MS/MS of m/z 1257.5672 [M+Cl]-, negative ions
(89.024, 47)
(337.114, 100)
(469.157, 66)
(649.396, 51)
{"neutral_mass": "1222.5982", "formula": "C58H94O27", "fragments": "649.396 C36H57O10-, 337.114 C13H21O10-, 89.024 C3H5O3-", "class": "Lipids and lipid-like molecules / Prenol lipids", "np_class": "Terpenoids > Triterpenoids > Oleanane triterpenoids", "smiles": "C1=C2C3CC(C)(C)CCC3(C(=O)OC3OC(CO)C(O)C(O)C3OC3OC(C)C(OC4OCC(O)C(O)C4O)C(OC4OCC(O)(CO)C4O)C3O)CCC2(C)C2(C)CCC3C(C)(CO)C(OC4OC(CO)C(O)C(O)C4O)C(O)CC3(C)C2C1", "name": "Polygalasaponin V", "main_genus": "Polygala", "instrument": "Orbitrap ID-X", "collision_energy": "30% (normalized)"}
